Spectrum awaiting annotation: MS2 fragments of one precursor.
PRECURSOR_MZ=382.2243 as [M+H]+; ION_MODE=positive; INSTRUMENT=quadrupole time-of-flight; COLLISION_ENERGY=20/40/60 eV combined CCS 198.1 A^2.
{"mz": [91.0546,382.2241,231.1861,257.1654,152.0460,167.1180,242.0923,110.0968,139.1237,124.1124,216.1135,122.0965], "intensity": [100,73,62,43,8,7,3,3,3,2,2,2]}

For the [M+H]+ case the neutral comes to 382.2243 - 1.0073 = 381.2170 Da.
Against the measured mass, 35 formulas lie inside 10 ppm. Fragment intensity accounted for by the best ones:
C21H27N5O2 +1.4 ppm, 99%
C18H28FN5O3 -1.6 ppm, 99%
C19H32N3O3P -2.9 ppm, 99%
C18H31N5O2S -7.4 ppm, 99%
Tie-break: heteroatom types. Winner C21H27N5O2 (+1.4 ppm, RDBE 11); runner-up C18H28FN5O3 needs more element kinds.
Key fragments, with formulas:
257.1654 C16H21N2O+, loss of C5H7N3O
242.0923 C13H12N3O2+, loss of C8H16N2
231.1861 C15H23N2+, loss of C6H5N3O2
167.1180 C9H15N2O+, loss of C12H13N3O
152.0460 C6H6N3O2+, loss of C15H22N2
110.0968 C7H12N+, loss of C14H16N4O2
91.0546 C7H7+, loss of C14H21N5O2; benzyl/tropylium
Fragment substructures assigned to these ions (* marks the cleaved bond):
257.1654 *C(=O)N1CCC2(CCN(Cc3ccccc3)CC2)C1
231.1861 *N1CCC2(CCN(Cc3ccccc3)CC2)C1
167.1180 *C(=O)N1CCC2(CCN(*)CC2)C1
152.0460 *C(=O)Nc1ccnc(OC)n1
ID: COc1nccc(NC(=O)N2CCC3(CCN(Cc4ccccc4)CC3)C2)n1  FORMULA: C21H27N5O2
